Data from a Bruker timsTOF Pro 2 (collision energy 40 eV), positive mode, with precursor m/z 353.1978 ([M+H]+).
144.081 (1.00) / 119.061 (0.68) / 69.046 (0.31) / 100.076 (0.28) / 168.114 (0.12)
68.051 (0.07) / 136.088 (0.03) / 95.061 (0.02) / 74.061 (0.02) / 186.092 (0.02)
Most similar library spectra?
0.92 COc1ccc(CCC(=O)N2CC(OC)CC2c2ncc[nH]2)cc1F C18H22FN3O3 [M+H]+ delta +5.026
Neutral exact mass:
352.1899
Chemical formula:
C20H24N4O2
Product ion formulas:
168.114 C8H14N3O+, 144.081 C10H10N+, 136.088 C7H10N3+, 119.061 C7H7N2+, 100.076 C5H10NO+, 69.046 C3H5N2+, 68.051 C4H6N+
Structure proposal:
COC1CC(c2ncc[nH]2)N(C(=O)CCc2c[nH]c3c(C)cccc23)C1
